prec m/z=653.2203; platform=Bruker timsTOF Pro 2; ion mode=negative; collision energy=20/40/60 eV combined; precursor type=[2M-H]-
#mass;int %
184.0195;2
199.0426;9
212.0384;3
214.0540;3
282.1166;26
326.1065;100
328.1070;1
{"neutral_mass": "327.1140", "formula": "C15H21NO5S", "precursor_ion": "C30H41N2O10S2-", "fragments": "326.1065 C15H20NO5S-; 282.1166 C14H20NO3S-; 199.0426 C9H11O3S-", "smiles": "COc1cc(C)c(S(=O)(=O)N2CCC(C(=O)O)CC2)cc1C"}
